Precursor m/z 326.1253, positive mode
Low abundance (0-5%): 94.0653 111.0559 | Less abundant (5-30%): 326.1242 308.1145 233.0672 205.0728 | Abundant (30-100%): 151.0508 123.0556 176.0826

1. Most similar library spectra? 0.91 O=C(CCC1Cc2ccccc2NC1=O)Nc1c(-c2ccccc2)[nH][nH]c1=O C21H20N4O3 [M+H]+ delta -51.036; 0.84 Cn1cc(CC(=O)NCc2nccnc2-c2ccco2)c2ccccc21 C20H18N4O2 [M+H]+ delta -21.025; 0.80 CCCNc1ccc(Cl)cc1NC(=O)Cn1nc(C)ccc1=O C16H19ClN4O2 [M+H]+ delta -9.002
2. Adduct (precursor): [M+H]+
3. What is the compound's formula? C16H15N5O3
4. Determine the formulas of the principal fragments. 308.1145 C16H14N5O2+; 233.0672 C10H9N4O3+; 205.0728 C9H9N4O2+; 176.0826 C9H10N3O+; 123.0556 C6H7N2O+
5. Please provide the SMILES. Cc1ccc(=O)n(Cc2nc(CC(=O)Nc3ccccc3)no2)n1
6. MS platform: Bruker timsTOF Pro 2
7. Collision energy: 20 eV
8. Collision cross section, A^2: 175.7
